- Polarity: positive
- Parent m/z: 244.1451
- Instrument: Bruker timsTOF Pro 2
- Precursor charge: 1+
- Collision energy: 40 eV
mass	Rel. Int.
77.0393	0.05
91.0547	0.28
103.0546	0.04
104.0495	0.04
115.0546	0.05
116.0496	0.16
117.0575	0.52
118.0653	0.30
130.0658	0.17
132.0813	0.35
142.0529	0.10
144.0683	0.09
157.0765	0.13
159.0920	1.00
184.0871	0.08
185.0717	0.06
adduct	[M+H]+
formula	C14H17N3O
groups	amide, benzene ring, pyrazole
smiles	CC(C)NC(=O)c1cccc(-c2cnn(C)c2)c1
